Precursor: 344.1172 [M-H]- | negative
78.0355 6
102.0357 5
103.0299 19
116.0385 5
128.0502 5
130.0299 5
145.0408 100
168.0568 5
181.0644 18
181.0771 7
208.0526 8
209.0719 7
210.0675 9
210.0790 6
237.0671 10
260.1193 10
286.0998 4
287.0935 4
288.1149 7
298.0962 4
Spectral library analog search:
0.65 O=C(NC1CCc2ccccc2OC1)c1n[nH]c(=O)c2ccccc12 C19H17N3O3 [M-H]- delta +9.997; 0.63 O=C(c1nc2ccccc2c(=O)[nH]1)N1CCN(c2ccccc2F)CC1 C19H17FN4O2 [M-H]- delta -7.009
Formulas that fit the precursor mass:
C19H15N5O2 (+5.5 ppm), C11H16F5N5O2 (+6.0 ppm), C11H19N7O4S (+7.4 ppm); 63 CHNOPSFCl formulas within 10 ppm
MolecularFormula:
C19H15N5O2
Exercise: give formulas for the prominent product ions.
210.0790 C11H8N5-; 145.0408 C8H5N2O-; 78.0355 C5H4N-
Fragment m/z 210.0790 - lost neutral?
C8H6O2
Resolved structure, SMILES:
CN(C(=O)c1cc(-c2cccnc2)on1)c1cc(-c2ccccc2)[nH]n1
MS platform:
Bruker timsTOF Pro 2
CE:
40 eV
Collision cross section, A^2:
180.0
